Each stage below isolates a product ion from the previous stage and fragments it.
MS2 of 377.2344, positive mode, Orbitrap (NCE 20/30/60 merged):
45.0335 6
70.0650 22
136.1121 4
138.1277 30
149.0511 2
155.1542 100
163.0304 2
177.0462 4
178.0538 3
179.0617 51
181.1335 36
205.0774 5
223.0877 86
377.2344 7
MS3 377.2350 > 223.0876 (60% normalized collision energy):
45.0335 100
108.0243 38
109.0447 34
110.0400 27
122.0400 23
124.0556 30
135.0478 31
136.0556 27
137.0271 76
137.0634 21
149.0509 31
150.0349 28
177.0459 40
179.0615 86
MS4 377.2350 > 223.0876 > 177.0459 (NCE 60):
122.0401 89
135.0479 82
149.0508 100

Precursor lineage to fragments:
C20H30FN4O2+ -(C9H18N2)-> C11H12FN2O2+ -(C2H6O)-> C9H6FN2O+
Which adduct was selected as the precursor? [M+H]+
What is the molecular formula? C20H29FN4O2
Any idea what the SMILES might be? O=C(Nc1cc(F)cc(N2CCOCC2)c1)N1CCC(C2CCCN2)CC1
